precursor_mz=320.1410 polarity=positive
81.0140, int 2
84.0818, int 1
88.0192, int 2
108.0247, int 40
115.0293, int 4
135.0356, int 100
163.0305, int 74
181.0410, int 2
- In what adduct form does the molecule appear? [M+H]+
- Formula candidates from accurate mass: C16H18FN3O3 (+1.6 ppm), C14H23FNO4P (-3.6 ppm), C8H22FN5O5S (+3.6 ppm), C9H23FN3O6P (+9.0 ppm), C11H16F3N7O (-9.8 ppm); 44 CHNOPSFCl formulas within 10 ppm
- What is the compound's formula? C16H18FN3O3
- How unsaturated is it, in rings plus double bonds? 9
- Name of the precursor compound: ethyl (3R)-1-(5-fluoro-1H-1,3-benzodiazole-4-carbonyl)piperidine-3-carboxylate
- Structure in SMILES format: CCOC(=O)C1CCCN(C(=O)c2c(F)ccc3[nH]cnc23)C1
- MS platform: Bruker timsTOF Pro 2
- CE: 60 eV
- Collision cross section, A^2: 171.2
